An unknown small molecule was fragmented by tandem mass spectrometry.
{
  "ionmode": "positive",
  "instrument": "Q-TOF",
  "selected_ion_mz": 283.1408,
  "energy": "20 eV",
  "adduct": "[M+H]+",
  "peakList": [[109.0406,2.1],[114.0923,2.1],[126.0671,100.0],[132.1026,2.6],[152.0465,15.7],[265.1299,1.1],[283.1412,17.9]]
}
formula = C12H18N4O4
smiles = COc1nccc(NC(=O)NCC2(O)CCOCC2)n1
name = 1-[(4-hydroxyoxan-4-yl)methyl]-3-(2-methoxypyrimidin-4-yl)urea
